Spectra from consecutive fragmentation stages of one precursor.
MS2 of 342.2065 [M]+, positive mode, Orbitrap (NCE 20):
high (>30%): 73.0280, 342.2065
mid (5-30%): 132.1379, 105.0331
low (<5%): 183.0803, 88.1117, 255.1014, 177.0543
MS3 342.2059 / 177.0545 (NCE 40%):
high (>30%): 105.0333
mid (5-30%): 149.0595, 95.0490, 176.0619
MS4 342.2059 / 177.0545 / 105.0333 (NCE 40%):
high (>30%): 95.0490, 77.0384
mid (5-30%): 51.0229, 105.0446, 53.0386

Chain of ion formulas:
C21H28NO3+, minus C11H19N gives C10H9O3+, minus C3H4O2 gives C7H5O+
Formula	C21H28NO3+
Smiles	CC[N+](C)(CC)CCOC(=O)C(O)(c1ccccc1)c1ccccc1
Name	Methylbenactyzium
